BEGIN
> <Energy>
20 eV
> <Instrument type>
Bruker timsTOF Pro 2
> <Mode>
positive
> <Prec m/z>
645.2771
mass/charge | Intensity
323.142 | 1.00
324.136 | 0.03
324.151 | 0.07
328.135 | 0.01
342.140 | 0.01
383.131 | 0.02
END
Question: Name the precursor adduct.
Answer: [2M+H]+
Question: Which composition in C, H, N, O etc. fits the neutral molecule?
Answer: C16H22N2O3S
Question: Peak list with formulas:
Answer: 323.142 C16H23N2O3S+
Question: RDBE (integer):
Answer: 7
